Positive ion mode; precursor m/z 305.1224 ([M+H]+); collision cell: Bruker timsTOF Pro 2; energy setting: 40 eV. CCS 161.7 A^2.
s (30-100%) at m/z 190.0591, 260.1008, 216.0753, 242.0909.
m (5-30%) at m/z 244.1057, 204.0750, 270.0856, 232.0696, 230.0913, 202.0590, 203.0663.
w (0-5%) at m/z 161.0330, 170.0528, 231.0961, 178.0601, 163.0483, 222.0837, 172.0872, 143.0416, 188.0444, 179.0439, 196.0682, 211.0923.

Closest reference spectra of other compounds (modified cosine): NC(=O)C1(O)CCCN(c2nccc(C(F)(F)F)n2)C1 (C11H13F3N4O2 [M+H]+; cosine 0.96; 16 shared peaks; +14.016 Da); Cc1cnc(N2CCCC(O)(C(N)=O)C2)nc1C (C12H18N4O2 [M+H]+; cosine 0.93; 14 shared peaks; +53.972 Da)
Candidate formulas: C13H19F2N2O2P (-0.3 ppm), C12H15F3N4O2 (+1.4 ppm), C17H20O3S (+5.9 ppm), C8H22Cl2N6O2 (-9.9 ppm); 42 CHNOPSFCl formulas within 10 ppm
Composition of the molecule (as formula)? C12H15F3N4O2
Fragment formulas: 260.1008 C11H13F3N3O+; 216.0753 C9H9F3N3+; 190.0591 C7H7F3N3+
Inferred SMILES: Cc1cc(C(F)(F)F)nc(N2CCCC(O)(C(N)=O)C2)n1
Which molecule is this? 3-hydroxy-1-[4-methyl-6-(trifluoromethyl)pyrimidin-2-yl]piperidine-3-carboxamide
